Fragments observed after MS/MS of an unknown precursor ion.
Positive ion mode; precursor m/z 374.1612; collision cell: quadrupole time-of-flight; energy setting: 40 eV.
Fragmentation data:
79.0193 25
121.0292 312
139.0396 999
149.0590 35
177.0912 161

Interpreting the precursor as [M+H]+ gives M = 374.1612 - 1.0073, i.e. 373.1539 Da.
72 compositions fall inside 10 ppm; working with C20H23NO6 (+3.7 ppm; RDBE 10).
Identify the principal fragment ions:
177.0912 C11H13O2+, loss of C9H11NO4
149.0590 C9H9O2+, loss of C11H15NO4
139.0396 C7H7O3+, loss of C13H17NO3
121.0292 C7H5O2+, loss of C13H19NO4
Observed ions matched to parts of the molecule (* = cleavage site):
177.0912 *C1COc2ccc(OCC)cc2C1
139.0396 *Cc1cc(C(=O)O)c(C)o1
121.0292 *Cc1cc(C(*)=O)c(C)o1
Everything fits 5-{[1-(6-ethoxy-3,4-dihydro-2H-1-benzopyran-3-yl)-N-methylformamido]methyl}-2-methylfuran-3-carboxylic acid, C20H23NO6, SMILES CCOc1ccc2c(c1)CC(C(=O)N(C)Cc1cc(C(=O)O)c(C)o1)CO2.
